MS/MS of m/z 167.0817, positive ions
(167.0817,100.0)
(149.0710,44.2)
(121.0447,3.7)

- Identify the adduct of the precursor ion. [M+H]+
- What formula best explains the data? C8H10N2O2
- Major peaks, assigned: 149.0710 C8H9N2O+
- Assigned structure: O=C(O)c1cc2n(n1)CCCC2
- Name: 4,5,6,7-Tetrahydropyrazolo[1,5-a]pyridine-2-carboxylic acid
- MS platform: Orbitrap ID-X
- Collision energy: 15% (normalized)
